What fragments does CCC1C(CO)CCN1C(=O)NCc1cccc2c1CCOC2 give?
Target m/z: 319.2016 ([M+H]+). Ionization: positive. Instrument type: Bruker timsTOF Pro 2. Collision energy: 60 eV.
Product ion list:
(91.0550, 57.1)|(93.0702, 4.7)|(95.0870, 8.6)|(115.0549, 100.0)|(117.0707, 91.2)|(119.0863, 3.3)|(127.0552, 2.1)|(128.0624, 5.0)|(130.1235, 3.2)|(147.0805, 2.5)
